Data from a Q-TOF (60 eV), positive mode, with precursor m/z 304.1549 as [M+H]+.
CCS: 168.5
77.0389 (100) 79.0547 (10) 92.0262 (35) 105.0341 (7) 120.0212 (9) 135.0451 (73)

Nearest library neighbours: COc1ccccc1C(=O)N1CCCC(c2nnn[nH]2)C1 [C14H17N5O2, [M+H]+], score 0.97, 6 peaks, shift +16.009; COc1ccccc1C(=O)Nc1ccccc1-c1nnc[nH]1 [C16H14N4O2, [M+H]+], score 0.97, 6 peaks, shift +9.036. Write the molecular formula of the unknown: C17H21NO4. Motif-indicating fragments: 135.0451 = methylenedioxybenzyl or methoxybenzoyl; 105.0341 = benzoyl; 77.0389 = phenyl. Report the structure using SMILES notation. c1(C(=O)N2CCC(C(=O)O)C3CCCC32)ccccc1OC.
